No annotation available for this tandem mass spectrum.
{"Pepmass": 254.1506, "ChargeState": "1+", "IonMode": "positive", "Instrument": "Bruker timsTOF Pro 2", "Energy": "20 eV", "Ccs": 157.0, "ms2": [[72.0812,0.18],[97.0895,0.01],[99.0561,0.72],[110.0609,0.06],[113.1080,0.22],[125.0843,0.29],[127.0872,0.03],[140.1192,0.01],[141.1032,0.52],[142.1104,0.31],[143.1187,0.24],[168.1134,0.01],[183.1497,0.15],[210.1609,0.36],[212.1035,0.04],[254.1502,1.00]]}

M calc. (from [M+H]+): 254.1506 - 1.0073 = 253.1433 Da
10 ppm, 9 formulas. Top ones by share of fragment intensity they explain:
C9H20FN3O4 -1.8 ppm, 42%
C12H19N3O3 +2.7 ppm, 100%
C10H16FN7 -7.1 ppm, 28%
Fragments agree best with C12H19N3O3, which has 5 rings plus double bonds and a +2.7 ppm error.
Key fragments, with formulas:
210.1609 C11H20N3O+, loss of CO2
143.1187 C7H15N2O+, loss of C5H5NO2
142.1104 C7H14N2O+, loss of C5H6NO2
141.1032 C7H13N2O+, loss of C5H7NO2
125.0843 C7H11NO+, loss of C5H9N2O2
113.1080 C6H13N2+, loss of C6H7NO3
110.0609 C6H8NO+, loss of C6H12N2O2
99.0561 C4H7N2O+, loss of C8H13NO2
72.0812 C4H10N+, loss of C8H10N2O3
Annotated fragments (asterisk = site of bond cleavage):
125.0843 *C1CCN(C(C)C)C1=O
72.0812 *CN(*)C(C)C
The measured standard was 3-[2-oxo-1-(propan-2-yl)pyrrolidin-3-yl]-5-propyl-2,3-dihydro-1,3,4-oxadiazol-2-one (C12H19N3O3), SMILES CCCc1nn(C2CCN(C(C)C)C2=O)c(=O)o1.
Isomers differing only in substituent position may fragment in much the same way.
